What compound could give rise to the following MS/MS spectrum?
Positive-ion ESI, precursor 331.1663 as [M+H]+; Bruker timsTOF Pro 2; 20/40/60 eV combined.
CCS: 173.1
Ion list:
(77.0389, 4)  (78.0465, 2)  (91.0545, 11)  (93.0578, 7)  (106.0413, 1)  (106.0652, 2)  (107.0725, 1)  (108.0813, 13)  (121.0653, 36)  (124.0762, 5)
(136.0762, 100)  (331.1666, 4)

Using [M+H]+, the arithmetic 331.1663 - 1.0073 gives 330.1590 Da for M.
Mass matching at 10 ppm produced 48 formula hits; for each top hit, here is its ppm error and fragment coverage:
C15H23FN2O5 -0.2 ppm, 99%
C11H22N8O2S +1.2 ppm, 99%
C18H22N2O4 +3.2 ppm, 99%
C16H19FN6O -4.3 ppm, 99%
Tied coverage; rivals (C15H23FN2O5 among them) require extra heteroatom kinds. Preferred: C18H22N2O4, +3.2 ppm, RDBE 9.
Interpretation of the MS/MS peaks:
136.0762 C8H10NO+, loss of C10H13NO3
124.0762 C7H10NO+, loss of C11H13NO3
121.0653 C8H9O+, loss of C10H14N2O3
108.0813 C7H10N+, loss of C11H13NO4
93.0578 C6H7N+, loss of C12H16NO4
91.0545 C7H7+, loss of C11H16N2O4; benzyl/tropylium
77.0389 C6H5+, loss of C12H18N2O4; phenyl
Candidate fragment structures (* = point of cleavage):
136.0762 *Cc1c(C)cc(C)[nH]c1=O
124.0762 *c1c(C)cc(C)[nH]c1=O
121.0653 *Cc1cccc(OC)c1
91.0545 *Cc1cccc(*)c1
Record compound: N-[(4,6-dimethyl-2-oxo-1,2-dihydropyridin-3-yl)methyl]-2-[(3-methoxyphenyl)methoxy]acetamide [C18H22N2O4] COc1cccc(COCC(=O)NCc2c(C)cc(C)[nH]c2=O)c1
